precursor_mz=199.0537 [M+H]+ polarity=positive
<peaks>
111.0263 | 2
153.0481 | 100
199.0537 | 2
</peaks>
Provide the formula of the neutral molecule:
C8H10N2O2S
State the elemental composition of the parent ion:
C8H11N2O2S+
NEUTRAL_LOSSES:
CH2O2 (formic acid (or H2O + CO)) to 153.0481
Elucidated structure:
Nc1nc2c(s1)CCCC2C(=O)O
Which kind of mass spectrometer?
Orbitrap ID-X
Energy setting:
NCE 30
